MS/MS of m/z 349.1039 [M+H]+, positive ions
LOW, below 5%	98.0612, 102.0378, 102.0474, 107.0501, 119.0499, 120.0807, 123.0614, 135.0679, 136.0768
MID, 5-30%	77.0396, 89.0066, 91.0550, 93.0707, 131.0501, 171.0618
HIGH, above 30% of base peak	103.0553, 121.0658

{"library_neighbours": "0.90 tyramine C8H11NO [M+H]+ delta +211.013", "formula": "C14H18F2N2O4S", "fragments": "171.0618 C9H9F2O+; 89.0066 C3H5OS+", "smiles": "CN1CCC(C(=O)NCCc2ccc(OC(F)F)cc2)S1(=O)=O", "instrument": "Bruker timsTOF Pro 2", "collision_energy": "60 eV", "ccs": "171.7"}
